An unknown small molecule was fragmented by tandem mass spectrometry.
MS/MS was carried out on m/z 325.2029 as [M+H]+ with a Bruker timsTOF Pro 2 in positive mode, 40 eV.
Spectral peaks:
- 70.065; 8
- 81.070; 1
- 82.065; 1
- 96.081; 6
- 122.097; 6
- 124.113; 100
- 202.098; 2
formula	C19H24N4O
smiles	COc1ccc(-c2ccnc(NC3CCN4CCCC4C3)n2)cc1
